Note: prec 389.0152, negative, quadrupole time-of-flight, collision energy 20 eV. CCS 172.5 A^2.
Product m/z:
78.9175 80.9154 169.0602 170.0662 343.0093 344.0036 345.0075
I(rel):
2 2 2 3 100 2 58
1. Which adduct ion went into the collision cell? [M+HCOO]-
2. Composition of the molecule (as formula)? C13H14BrFN2O3
3. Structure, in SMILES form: NC(=O)C1(O)CCCN(C(=O)c2cc(F)ccc2Br)C1
4. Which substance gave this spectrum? 1-(2-bromo-5-fluorobenzoyl)-3-hydroxypiperidine-3-carboxamide
